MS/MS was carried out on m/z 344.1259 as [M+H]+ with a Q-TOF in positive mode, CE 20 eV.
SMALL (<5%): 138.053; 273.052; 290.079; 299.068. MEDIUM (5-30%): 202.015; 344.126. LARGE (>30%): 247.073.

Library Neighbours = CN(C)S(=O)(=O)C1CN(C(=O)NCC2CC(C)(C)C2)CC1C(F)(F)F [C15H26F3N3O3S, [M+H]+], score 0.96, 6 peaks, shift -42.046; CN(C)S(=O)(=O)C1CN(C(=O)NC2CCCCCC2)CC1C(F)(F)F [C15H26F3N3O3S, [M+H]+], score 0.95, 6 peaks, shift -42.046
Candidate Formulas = C12H20F3N3O3S (+2.6 ppm), C12H23FNO7P (-2.9 ppm), C12H15F2N7O3 (-5.3 ppm), C12H18ClN7O3 (+7.7 ppm); 70 CHNOPSFCl formulas within 10 ppm
Formula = C12H20F3N3O3S
Smiles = CN(C)S(=O)(=O)C1CN(C(=O)NC2CCC2)CC1C(F)(F)F
